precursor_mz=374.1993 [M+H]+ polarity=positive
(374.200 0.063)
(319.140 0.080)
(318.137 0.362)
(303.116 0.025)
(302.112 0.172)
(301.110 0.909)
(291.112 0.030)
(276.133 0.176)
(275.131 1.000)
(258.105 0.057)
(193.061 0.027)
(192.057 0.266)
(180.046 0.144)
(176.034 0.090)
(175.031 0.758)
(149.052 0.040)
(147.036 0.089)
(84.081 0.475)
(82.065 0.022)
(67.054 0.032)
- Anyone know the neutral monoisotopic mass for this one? 373.1914
- MolecularFormula: C19H24FN5O2
- Assign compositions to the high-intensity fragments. 318.137 C15H17FN5O2+; 301.110 C15H14FN4O2+; 275.131 C14H16FN4O+; 175.031 C9H4FN2O+; 84.081 C5H10N+
- Predicted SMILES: c1c(C(=O)NC2CCN(C(=O)NC(C)(C)C)CC2)c(F)cc2nccnc12
- Which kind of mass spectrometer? Bruker timsTOF Pro 2
- CE: stepped 20/40/60 eV
- Collision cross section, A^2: 192.7
